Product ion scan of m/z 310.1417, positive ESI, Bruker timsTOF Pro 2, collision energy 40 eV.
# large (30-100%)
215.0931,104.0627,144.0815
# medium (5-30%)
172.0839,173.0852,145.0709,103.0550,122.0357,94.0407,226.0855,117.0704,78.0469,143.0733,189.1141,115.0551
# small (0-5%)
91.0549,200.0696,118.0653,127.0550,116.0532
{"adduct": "[M+H]+", "neutral_mass": "309.1338", "formula": "C15H15N7O", "fragments": "215.0931 C11H11N4O+; 189.1141 C10H13N4+; 122.0357 C5H4N3O+; 104.0627 C8H8+; 103.0550 C8H7+; 94.0407 C4H4N3+; 91.0549 C7H7+; 78.0469 C6H6+", "diagnostic_ions": "91.0549 = benzyl/tropylium", "smiles": "CC(NC(=O)c1nccnc1N)c1ccc(-n2ccnn2)cc1"}
